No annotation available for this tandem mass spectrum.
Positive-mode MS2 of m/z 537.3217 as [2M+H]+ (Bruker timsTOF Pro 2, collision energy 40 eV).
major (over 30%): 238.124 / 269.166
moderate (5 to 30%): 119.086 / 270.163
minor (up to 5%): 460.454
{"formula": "C17H20N2O", "rdbe": "9", "groups": "amide, aniline nitrogen, benzene ring", "smiles": "CNC(=O)c1ccc(NCc2ccc(C)c(C)c2)cc1", "name": "4-{[(3,4-dimethylphenyl)methyl]amino}-N-methylbenzamide"}
